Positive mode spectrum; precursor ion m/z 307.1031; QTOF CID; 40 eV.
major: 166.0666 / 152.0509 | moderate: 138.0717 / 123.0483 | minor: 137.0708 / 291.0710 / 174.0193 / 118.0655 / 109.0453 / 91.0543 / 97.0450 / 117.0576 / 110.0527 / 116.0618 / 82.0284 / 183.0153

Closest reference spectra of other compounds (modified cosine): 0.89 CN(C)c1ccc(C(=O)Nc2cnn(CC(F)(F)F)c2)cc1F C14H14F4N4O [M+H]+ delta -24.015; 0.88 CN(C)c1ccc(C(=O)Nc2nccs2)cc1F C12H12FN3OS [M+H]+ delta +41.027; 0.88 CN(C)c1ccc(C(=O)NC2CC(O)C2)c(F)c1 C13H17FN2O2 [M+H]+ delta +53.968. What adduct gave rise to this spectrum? [M+H]+. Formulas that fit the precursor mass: C14H15FN4OS (+2.5 ppm), C7H20Cl2N6O3 (-5.1 ppm), C16H16ClFN2O (+7.5 ppm); 50 CHNOPSFCl formulas within 10 ppm. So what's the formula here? C14H15FN4OS. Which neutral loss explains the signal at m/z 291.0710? CH4. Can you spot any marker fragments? 109.0453 = fluorobenzyl. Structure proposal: CN(C)c1ccc(C(=O)Nc2nnc(C3CC3)s2)cc1F.
